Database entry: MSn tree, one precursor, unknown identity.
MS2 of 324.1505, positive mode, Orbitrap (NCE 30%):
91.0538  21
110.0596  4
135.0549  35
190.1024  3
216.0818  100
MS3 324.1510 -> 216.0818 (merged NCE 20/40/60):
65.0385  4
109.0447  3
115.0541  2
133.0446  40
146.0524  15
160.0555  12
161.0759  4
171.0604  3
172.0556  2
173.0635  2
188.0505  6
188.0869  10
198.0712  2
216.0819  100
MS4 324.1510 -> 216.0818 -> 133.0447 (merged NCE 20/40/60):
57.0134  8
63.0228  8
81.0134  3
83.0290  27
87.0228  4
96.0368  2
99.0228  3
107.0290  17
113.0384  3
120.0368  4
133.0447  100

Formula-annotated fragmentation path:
C19H19FN3O+ -(C6H8N2)-> C13H11FNO+
How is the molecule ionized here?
[M+H]+
Predicted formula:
C19H18FN3O
Which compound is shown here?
1-ETHYL-4-(4-FLUOROPHENYL)-N-[(PYRIDIN-2-YL)METHYL]-1H-PYRROLE-2-CARBOXAMIDE
Translate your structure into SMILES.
CCn1cc(-c2ccc(F)cc2)cc1C(=O)NCc1ccccn1
